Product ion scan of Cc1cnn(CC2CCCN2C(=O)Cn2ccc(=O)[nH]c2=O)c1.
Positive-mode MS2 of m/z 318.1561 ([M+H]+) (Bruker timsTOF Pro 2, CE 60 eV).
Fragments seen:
82.030 [100] "C4H4NO+"
84.082 [70] "C5H10N+"
96.082 [7] "C6H10N+"
112.076 [81] "C6H10NO+"
125.035 [8] "C5H5N2O2+"
151.088 [7]
165.103 [12]
193.098 [37]
